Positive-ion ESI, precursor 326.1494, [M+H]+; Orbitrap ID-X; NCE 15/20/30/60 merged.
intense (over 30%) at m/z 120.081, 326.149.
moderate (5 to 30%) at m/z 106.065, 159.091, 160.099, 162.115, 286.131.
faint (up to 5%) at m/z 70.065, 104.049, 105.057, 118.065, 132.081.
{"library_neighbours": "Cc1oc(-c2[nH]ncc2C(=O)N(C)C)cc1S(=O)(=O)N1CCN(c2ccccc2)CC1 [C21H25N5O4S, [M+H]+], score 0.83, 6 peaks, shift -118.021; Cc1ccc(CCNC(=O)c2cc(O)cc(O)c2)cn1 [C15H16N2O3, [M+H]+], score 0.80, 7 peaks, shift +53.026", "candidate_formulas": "C14H23F3NO2P (+0.8 ppm), C18H19N3O3 (-1.6 ppm), C11H25ClN5O2P (-4.0 ppm); 19 CHNOPSFCl formulas within 5 ppm", "formula": "C18H19N3O3", "smiles": "N#CCOc1coc(CN2CCN(c3ccccc3)CC2)cc1=O"}
